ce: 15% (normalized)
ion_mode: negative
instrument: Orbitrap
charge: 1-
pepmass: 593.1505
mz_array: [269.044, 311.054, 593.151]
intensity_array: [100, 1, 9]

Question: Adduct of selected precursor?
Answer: [M-H]-
Question: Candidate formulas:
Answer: C36H26F3O3P (+1.0 ppm), C27H30O15 (-1.2 ppm), C28H25F3N8S2 (-3.0 ppm); 450 CHNOPSFCl formulas within 5 ppm
Question: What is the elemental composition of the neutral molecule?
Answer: C27H30O15
Question: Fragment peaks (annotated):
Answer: 269.044 C15H9O5-
Question: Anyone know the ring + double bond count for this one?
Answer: 13
Question: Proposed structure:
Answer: O=c1cc(-c2ccccc2)oc2cc(OC3OC(COC4OC(CO)C(O)C(O)C4O)C(O)C(O)C3O)c(O)c(O)c12
Question: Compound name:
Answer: Oroxin B
